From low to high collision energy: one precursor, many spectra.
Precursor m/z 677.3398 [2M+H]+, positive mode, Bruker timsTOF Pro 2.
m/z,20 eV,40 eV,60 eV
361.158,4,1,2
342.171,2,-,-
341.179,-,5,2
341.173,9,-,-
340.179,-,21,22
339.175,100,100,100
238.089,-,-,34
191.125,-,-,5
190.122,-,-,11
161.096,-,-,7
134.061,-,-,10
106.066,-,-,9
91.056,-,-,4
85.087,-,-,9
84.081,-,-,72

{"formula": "C17H26N2O3S", "smiles": "N(Cc1cccc(S(=O)(=O)N2CCCCC2)c1)C(=O)CC(C)C"}
